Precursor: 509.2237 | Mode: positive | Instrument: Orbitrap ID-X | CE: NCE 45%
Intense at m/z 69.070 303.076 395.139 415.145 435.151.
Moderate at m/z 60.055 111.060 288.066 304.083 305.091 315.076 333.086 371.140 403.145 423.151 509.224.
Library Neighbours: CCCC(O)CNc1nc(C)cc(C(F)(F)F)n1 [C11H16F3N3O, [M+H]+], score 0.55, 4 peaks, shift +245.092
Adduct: [M+H]+
Formula: C24H31ClF2N6O2
Precursor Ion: C24H32ClF2N6O2+
Fragments: 435.151 C20H22ClF2N6O+, 395.139 C20H20ClN6O+, 315.076 C14H12ClN6O+, 303.076 C13H12ClN6O+, 69.070 C5H9+
Groups: alcohol, aniline nitrogen, benzene ring, piperidine, imidazole, pyrimidine, aryl chloride
Smiles: CC1CN(c2ncc(Cl)c(Nc3ccc4c(c3)n(CCC(C)(C)O)c(=O)n4C)n2)CC(C)C1(F)F
